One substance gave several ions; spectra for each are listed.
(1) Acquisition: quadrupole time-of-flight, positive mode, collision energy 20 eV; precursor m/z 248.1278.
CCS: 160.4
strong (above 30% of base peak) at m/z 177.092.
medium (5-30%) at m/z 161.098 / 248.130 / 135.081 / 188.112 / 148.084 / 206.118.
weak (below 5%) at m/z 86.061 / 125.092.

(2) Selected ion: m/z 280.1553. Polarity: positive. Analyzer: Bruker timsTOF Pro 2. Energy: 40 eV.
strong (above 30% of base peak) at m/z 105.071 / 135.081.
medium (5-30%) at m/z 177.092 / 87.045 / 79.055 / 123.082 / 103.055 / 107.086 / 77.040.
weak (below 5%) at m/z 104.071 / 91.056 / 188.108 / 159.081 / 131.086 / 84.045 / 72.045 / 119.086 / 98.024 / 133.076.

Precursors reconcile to 279.1467 from 248.1278 as [M+H-CH3OH]+, 279.1480 from 280.1553 as [M+H]+.
1. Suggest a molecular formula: C15H21NO4
2. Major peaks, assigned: from the [M+H-CH3OH]+ precursor, 206.118 C12H16NO2+, 177.092 C11H13O2+, 161.098 C11H13O+, 135.081 C9H11O+, 86.061 C4H8NO+
3. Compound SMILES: COC(=O)CCNC(=O)CCOc1cc(C)ccc1C
